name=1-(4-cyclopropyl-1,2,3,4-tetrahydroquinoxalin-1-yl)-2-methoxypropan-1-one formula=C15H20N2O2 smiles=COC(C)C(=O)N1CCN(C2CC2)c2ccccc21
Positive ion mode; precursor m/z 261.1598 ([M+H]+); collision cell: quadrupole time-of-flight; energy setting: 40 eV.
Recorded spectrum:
peak_mz,Intensity,Ion
130.0651,306,C9H8N+
131.0727,443,C9H9N+
132.0683,350,C8H8N2+
132.0808,415,C9H10N+
133.0765,570,C8H9N2+
134.0843,358,C8H10N2+
144.0805,368,C10H10N+
146.0968,425,C10H12N+
159.0919,620,C10H11N2+
171.0924,435,C11H11N2+
173.1074,1000,C11H13N2+
175.1233,264,C11H15N2+
185.1064,348,C12H13N2+
186.1149,251,C12H14N2+
201.1379,227,C13H17N2+
